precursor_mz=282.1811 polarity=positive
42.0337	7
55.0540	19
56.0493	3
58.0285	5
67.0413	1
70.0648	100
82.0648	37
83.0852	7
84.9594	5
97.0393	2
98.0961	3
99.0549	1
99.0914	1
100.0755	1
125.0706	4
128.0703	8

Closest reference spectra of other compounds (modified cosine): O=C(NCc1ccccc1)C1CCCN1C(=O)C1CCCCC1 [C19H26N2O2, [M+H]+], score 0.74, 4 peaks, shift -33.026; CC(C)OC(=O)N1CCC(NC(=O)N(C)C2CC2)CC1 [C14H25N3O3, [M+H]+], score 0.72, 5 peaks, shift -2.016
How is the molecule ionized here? [M+H]+
Neutral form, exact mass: 281.1739
Candidate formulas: C12H25F2N3S (+0.3 ppm), C14H23N3O3 (-0.4 ppm), C9H24ClN7O (+2.6 ppm); 5 CHNOPSFCl formulas within 5 ppm
What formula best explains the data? C14H23N3O3
Peak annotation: 128.0703 C6H10NO2+; 125.0706 C6H9N2O+; 83.0852 C6H11+; 82.0648 C5H8N+; 70.0648 C4H8N+; 58.0285 C2H4NO+; 55.0540 C4H7+; 42.0337 C2H4N+
Sum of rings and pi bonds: 5
Structural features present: lactam; urea; piperidine
Deduced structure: N1C(=O)COC12CCN(C(=O)NC1CCCCC1)CC2
Instrument: Orbitrap ID-X
Which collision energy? NCE 60
